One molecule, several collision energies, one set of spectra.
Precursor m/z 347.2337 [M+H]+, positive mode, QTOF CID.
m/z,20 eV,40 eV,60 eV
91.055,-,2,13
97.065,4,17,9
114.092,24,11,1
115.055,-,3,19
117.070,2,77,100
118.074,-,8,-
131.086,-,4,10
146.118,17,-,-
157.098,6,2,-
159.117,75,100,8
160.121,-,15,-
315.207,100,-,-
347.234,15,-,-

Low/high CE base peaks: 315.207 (C19H27N2O2+) / 117.070 (C9H9+).
Formula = C20H30N2O3
Smiles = C1COCCC1(CNC(=O)NC1c2ccccc2CCC1(C)C)OC
